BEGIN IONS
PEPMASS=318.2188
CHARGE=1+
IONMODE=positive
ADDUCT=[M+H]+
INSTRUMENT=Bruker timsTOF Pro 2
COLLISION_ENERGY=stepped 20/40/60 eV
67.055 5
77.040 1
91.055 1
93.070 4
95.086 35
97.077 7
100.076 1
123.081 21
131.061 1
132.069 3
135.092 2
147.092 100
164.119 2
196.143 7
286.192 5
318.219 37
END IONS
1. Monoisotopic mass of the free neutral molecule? 317.2103
2. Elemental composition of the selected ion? C18H28N3O2+
3. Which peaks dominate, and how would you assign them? 196.143 C10H18N3O+, 147.092 C9H11N2+, 123.081 C8H11O+, 97.077 C5H9N2+, 95.086 C7H11+
4. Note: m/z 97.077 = C5H9N2+
5. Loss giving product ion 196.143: C8H10O
6. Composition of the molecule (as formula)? C18H27N3O2
7. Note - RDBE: 7
8. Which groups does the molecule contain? amide; methoxy; pyrrolidine; imidazole
9. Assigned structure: COC1CC(c2nc(C)c(C)[nH]2)N(C(=O)C(C)=C2CCCC2)C1
10. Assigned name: 2-cyclopentylidene-1-[(2S,4R)-2-(4,5-dimethyl-1H-imidazol-2-yl)-4-methoxypyrrolidin-1-yl]propan-1-one
